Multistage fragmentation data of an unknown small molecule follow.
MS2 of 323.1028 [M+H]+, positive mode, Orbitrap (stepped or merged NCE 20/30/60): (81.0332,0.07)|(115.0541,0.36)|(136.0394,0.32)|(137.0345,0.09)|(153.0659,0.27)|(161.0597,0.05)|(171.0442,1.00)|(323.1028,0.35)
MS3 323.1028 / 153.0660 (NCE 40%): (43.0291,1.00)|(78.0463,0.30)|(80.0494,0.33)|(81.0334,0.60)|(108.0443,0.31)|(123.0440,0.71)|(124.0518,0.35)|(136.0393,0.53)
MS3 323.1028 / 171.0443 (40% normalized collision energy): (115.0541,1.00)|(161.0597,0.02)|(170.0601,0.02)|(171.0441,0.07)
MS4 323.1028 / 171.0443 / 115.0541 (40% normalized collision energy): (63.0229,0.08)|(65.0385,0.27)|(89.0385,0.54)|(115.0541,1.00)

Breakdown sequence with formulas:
C18H15N2O4+, minus C11H6O2 gives C7H9N2O2+
C18H15N2O4+, minus C7H8N2O2 gives C11H7O2+, minus C2O2 gives C9H7+
Based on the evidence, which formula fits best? C18H14N2O4
Which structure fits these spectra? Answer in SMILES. O=C(NN=Cc1ccc(O)c(O)c1)c1cc2ccccc2cc1O
Compound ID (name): Dynasore
